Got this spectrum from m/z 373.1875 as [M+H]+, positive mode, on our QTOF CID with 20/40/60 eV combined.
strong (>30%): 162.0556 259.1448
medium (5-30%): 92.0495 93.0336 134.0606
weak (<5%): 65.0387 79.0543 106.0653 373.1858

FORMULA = C19H24N4O4
SMILES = COCc1nc(C2CCCCCN2C(=O)c2cccc(NC(C)=O)c2)no1
